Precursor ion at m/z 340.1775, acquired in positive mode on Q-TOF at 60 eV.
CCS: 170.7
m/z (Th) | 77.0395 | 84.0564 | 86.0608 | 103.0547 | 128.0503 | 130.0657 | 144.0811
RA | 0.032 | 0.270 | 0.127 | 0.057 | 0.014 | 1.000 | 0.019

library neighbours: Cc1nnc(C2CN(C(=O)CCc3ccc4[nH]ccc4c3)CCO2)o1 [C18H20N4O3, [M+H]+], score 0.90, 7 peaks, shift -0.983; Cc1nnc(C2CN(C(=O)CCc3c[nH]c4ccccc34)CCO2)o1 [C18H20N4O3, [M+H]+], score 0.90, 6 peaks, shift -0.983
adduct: [M+H]+
formula: C18H21N5O2
groups: amide; benzene ring; indole; morpholine
smiles: Cn1ncnc1C1COCCN1C(=O)CCc1ccc2[nH]ccc2c1
